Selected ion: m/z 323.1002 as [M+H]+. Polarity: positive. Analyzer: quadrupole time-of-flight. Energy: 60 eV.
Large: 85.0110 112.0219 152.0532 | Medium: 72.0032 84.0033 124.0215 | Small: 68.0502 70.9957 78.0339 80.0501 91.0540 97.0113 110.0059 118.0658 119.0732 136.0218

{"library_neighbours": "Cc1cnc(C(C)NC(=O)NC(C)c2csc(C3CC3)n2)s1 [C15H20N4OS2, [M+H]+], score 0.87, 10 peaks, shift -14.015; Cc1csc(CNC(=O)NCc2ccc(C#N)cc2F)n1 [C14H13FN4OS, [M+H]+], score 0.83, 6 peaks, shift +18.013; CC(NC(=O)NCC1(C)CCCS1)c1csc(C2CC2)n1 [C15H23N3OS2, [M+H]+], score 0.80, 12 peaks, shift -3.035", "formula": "C14H18N4OS2", "fragments": "152.0532 C8H10NS+, 124.0215 C6H6NS+, 112.0219 C5H6NS+", "rdbe": "8", "smiles": "C1CC1c1nc(C(C)NC(=O)NCc2ncc(C)s2)cs1"}
